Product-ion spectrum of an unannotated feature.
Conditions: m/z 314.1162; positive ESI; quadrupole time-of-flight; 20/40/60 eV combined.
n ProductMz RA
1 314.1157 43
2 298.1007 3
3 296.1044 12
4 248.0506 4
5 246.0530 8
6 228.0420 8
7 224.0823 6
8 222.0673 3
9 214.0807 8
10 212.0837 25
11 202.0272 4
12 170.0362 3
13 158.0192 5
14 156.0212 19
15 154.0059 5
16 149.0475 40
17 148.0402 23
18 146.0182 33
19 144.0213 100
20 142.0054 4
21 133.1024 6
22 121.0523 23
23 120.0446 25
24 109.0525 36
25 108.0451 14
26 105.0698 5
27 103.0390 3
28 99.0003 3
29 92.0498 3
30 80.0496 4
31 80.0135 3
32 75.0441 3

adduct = [M+H]+
formula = C15H20ClNO4
name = N-[3-chloro-4-(cyclopentyloxy)phenyl]-2-(2-hydroxyethoxy)acetamide
smiles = c1c(NC(=O)COCCO)ccc(OC2CCCC2)c1Cl
